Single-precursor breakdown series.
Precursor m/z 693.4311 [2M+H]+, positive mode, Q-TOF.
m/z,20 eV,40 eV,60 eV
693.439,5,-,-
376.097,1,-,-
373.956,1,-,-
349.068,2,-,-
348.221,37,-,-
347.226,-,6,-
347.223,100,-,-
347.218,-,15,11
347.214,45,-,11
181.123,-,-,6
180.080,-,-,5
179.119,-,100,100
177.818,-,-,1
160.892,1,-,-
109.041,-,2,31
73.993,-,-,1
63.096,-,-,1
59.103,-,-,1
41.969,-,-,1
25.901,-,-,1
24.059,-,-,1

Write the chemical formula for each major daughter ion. 347.218 C17H27N6O2+, 179.119 C10H15N2O+, 109.041 C5H5N2O+
Elemental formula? C17H26N6O2
Identify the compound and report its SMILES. CCC(CC)n1ncc(C(=O)N2CCC(c3nc(=O)[nH][nH]3)CC2)c1C
